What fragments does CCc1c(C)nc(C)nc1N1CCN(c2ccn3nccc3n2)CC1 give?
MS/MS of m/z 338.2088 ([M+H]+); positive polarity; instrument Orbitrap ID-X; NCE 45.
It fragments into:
187.098 / 100 <C10H11N4+>
178.134 / 74 <C10H16N3+>
161.082 / 13 <C8H9N4+>
338.209 / 8 <C18H24N7+>
148.087 / 2 <C8H10N3+>
163.111 / 2 <C9H13N3+>
